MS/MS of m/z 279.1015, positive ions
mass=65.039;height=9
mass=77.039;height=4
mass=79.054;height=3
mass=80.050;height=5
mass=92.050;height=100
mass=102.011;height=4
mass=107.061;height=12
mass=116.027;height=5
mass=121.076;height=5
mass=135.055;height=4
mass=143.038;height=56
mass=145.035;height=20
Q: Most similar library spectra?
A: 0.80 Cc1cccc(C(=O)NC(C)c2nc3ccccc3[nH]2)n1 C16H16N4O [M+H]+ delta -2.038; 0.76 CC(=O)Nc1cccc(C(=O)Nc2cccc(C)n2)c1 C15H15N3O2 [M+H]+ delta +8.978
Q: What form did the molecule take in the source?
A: [M+H]+
Q: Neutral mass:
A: 278.0934
Q: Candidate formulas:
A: C16H16F2S (+0.5 ppm), C13H15ClN4O (+2.8 ppm), C13H23ClS2 (+4.5 ppm), C8H15ClF4N4 (+7.5 ppm), C9H19N4O2PS (-8.7 ppm); 34 CHNOPSFCl formulas within 10 ppm
Q: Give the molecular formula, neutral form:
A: C13H15ClN4O
Q: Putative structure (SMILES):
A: Cc1nn(CC(=O)NCc2cccnc2)c(C)c1Cl
Q: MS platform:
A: Bruker timsTOF Pro 2
Q: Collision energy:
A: 40 eV
Q: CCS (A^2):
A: 166.1
